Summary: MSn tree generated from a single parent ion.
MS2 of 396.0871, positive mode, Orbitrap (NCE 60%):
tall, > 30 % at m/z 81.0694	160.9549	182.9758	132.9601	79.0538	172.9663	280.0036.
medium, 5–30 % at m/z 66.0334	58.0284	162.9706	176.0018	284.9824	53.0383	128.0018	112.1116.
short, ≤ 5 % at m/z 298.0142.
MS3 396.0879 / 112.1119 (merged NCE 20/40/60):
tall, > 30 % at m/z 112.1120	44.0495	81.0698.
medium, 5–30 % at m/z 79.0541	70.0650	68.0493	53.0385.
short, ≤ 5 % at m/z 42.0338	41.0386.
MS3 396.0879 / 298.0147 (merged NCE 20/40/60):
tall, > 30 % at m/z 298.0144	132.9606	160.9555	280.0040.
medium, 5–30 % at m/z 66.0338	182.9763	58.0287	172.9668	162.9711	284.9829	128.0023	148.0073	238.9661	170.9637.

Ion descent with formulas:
C18H20Cl2N3O3+, minus C11H6Cl2N2O3 gives C7H14N+
C18H20Cl2N3O3+, minus C6H10O gives C12H10Cl2N3O2+
State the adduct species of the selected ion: [M+H]+
Which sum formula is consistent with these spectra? C18H19Cl2N3O3
What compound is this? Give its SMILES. CN(CC1(O)CCCC1)C(=O)c1ccc(Oc2cccc(Cl)c2Cl)nn1
